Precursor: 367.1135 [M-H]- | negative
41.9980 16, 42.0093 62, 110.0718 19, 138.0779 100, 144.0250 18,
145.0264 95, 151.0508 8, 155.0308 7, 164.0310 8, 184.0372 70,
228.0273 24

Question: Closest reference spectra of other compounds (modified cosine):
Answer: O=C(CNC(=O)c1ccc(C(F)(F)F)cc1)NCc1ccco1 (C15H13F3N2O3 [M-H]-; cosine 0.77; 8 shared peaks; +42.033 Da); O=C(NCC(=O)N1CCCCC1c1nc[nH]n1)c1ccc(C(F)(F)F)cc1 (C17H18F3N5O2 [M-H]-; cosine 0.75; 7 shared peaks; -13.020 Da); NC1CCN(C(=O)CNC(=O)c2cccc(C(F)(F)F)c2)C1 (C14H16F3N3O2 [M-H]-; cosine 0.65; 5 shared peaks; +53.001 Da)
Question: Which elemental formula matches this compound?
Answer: C15H15F3N6O2
Question: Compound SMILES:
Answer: O=C(NCC(=O)N1CCCC1c1nn[nH]n1)c1ccc(C(F)(F)F)cc1
Question: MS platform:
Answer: Orbitrap ID-X
Question: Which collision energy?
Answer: NCE 60
